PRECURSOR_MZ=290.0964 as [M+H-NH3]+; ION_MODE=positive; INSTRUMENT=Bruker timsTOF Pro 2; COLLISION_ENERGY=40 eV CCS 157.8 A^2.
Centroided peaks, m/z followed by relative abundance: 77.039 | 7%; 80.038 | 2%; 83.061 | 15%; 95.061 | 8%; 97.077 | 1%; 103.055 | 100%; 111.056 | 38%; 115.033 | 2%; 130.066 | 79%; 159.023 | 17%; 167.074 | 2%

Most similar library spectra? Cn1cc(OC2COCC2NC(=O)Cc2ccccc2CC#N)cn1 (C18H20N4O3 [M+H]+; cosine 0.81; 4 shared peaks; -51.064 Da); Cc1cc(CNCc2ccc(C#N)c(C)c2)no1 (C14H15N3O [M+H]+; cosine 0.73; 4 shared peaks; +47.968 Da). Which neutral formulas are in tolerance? C9H21F3N4S2 (-1.0 ppm), C14H18N4O2S (+2.0 ppm), C13H20ClF5 (-5.5 ppm), C16H16F2N2O2 (-7.6 ppm); 43 CHNOPSFCl formulas within 10 ppm. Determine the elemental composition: C14H18N4O2S. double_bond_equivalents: 8. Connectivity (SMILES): Cc1cnn(C)c1S(=O)(=O)NC1Cc2ccccc2C1N.
